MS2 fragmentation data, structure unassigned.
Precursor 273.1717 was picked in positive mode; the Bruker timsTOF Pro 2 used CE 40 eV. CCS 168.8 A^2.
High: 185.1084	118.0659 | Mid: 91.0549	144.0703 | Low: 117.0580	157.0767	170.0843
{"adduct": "[M+H]+", "precursor_ion": "C15H21N4O+", "fragments": "185.1084 C12H13N2+; 157.0767 C10H9N2+; 144.0703 C9H8N2+", "formula": "C15H20N4O", "groups": "urea, benzene ring, imidazole", "smiles": "CCNC(=O)NC(CC)c1nc(-c2ccccc2)c[nH]1"}
